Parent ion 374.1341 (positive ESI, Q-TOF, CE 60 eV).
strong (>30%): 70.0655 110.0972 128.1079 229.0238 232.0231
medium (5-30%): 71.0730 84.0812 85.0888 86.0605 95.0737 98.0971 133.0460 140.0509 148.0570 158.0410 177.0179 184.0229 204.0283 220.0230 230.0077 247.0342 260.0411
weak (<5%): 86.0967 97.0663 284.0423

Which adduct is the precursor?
[M+H]+
Molecular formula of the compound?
C19H20FN3O2S
Which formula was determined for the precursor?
C19H21FN3O2S+
Fragmentation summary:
247.0342 C12H8FN2OS+; 229.0238 C12H6FN2S+; 128.1079 C7H14NO+; 110.0972 C7H12N+; 70.0655 C4H8N+
Q: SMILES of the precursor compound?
c1cc(F)ccc1-c1cc2nc(CN3CC(C)OC(C)C3)[nH]c(=O)c2s1
